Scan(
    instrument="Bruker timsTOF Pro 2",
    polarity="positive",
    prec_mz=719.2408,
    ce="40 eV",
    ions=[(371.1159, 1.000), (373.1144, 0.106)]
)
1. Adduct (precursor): [2M+Na]+
2. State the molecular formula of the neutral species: C16H20N4O3S
3. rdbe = 9
